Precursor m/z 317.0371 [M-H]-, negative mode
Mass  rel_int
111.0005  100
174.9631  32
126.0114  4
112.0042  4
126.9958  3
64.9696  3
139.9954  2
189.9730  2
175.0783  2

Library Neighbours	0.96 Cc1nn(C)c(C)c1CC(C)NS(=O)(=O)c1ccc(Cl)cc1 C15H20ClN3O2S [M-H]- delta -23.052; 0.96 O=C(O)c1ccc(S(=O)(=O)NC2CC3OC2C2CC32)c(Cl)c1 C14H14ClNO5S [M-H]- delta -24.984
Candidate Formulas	C12H15ClN2O4S (+0.9 ppm), C11H7FN8OS (-1.2 ppm), C9H14Cl2F2N4O2 (-5.7 ppm), C14H13ClF2O4 (-8.4 ppm), C15H11FN2O3S (-9.6 ppm); 88 CHNOPSFCl formulas within 10 ppm
Formula	C12H15ClN2O4S
Fragments	174.9631 C6H4ClO2S-; 111.0005 C6H4Cl-
Smiles	O=C(O)CN1CCN(S(=O)(=O)c2ccc(Cl)cc2)CC1
Instrument	Bruker timsTOF Pro 2
Collision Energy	60 eV
Ccs	178.8
